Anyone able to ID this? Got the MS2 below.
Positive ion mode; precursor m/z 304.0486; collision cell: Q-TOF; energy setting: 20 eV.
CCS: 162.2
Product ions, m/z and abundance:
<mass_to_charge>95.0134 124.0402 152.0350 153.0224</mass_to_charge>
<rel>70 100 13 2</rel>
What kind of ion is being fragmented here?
[M+H]+
Mass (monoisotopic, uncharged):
303.0411
Interpreted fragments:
124.0402 C6H6NO2+, 95.0134 C5H3O2+
Based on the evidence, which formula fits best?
C14H10ClN3O3
Substructures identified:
amide; benzene ring; furan; aryl chloride
Enter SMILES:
O=C(NCc1nc(-c2ccccc2Cl)no1)c1ccco1
